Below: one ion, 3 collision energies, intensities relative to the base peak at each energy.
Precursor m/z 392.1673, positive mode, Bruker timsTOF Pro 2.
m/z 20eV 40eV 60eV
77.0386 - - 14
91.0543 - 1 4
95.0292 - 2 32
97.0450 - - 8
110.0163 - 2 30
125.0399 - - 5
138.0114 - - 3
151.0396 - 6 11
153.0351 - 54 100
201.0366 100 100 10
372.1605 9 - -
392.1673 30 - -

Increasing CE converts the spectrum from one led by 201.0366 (C9H7F2O3+) to one led by 153.0351 (C8H6FO2+).
Question: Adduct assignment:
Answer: [M+H]+
Question: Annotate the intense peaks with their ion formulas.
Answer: 201.0366 C9H7F2O3+, 153.0351 C8H6FO2+, 77.0386 C6H5+
Question: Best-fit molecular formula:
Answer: C21H23F2NO4
Question: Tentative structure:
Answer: c1cccc(C2(CNC(=O)c3ccc(OC)cc3OC(F)F)CCOCC2)c1
